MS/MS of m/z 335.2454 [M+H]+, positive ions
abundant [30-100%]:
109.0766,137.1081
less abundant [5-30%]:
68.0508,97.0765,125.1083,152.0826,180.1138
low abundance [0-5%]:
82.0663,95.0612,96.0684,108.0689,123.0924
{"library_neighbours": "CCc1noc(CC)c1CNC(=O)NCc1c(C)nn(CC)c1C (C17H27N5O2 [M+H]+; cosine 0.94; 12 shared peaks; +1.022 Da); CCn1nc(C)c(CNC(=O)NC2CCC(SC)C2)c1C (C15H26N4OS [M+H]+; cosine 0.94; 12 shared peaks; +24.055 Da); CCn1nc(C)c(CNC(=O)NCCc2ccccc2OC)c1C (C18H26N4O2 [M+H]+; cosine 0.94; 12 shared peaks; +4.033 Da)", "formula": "C18H30N4O2", "fragments": "180.1138 C9H14N3O+; 152.0826 C7H10N3O+; 137.1081 C8H13N2+; 125.1083 C7H13N2+; 109.0766 C6H9N2+; 97.0765 C5H9N2+", "smiles": "n1(CC)nc(C)c(CNC(=O)NC2CC(OCC)C23CCC3)c1C", "name": "3-{3-ethoxyspiro[3.3]heptan-1-yl}-1-[(1-ethyl-3,5-dimethyl-1H-pyrazol-4-yl)methyl]urea", "instrument": "Bruker timsTOF Pro 2", "collision_energy": "60 eV", "ccs": "190.3"}
